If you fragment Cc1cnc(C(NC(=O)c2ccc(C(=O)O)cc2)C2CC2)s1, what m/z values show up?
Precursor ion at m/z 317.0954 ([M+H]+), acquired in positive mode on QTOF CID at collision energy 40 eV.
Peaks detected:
# Ion m/z	abundance %
154.0491	5
152.0534	100
150.0377	59
149.0241	4
139.0264	2
137.0299	47
119.0732	5
118.0654	3
112.0219	10
73.0111	3
